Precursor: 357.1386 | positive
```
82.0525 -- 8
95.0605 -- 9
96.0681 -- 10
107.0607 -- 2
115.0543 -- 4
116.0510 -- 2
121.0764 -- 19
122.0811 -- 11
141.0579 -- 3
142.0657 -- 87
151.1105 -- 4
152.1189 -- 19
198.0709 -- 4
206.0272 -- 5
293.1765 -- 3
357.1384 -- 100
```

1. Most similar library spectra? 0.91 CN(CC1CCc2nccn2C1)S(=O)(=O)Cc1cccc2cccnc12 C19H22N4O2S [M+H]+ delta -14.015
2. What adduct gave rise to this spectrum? [M+H]+
3. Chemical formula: C18H20N4O2S
4. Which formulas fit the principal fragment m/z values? 206.0272 C10H8NO2S+; 198.0709 C8H12N3OS+; 152.1189 C8H14N3+; 142.0657 C10H8N+; 121.0764 C7H9N2+; 96.0681 C5H8N2+; 95.0605 C5H7N2+; 82.0525 C4H6N2+
5. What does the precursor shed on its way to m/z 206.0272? C8H13N3
6. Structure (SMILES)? O=S(=O)(Cc1cccc2cccnc12)NCC1CCc2nccn2C1
7. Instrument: Bruker timsTOF Pro 2
8. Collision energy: stepped 20/40/60 eV
9. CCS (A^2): 178.2
